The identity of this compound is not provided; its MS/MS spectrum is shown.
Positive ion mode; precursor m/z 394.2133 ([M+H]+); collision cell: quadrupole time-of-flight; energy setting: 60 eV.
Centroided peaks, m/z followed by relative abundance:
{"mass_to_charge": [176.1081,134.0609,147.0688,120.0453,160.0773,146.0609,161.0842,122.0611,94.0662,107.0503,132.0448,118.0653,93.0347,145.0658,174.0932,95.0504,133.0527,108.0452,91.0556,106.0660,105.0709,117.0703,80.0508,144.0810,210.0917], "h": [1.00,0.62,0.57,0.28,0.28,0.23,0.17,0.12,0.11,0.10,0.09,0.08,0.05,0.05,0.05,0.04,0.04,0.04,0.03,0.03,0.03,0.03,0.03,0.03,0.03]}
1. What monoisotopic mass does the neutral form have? 393.2052
2. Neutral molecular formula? C23H27N3O3
3. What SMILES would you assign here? c1ccc(CNC(=O)CN2CC(CC)Oc3ccccc32)cc1C(=O)NC1CC1
